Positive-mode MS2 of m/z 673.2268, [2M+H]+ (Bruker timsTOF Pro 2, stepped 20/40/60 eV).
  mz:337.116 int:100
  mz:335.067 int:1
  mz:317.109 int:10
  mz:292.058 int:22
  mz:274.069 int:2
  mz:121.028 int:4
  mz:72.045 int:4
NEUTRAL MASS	336.1086
FORMULA	C17H15F3N2O2
PRECURSOR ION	C34H31F6N4O4+
FRAGMENTS	337.116 C17H16F3N2O2+; 317.109 C17H15F2N2O2+; 292.058 C15H9F3NO2+; 72.045 C3H6NO+
GROUPS	amide, benzene ring, trifluoromethyl
SMILES	CN(C)C(=O)c1ccc(NC(=O)c2ccc(C(F)(F)F)cc2)cc1
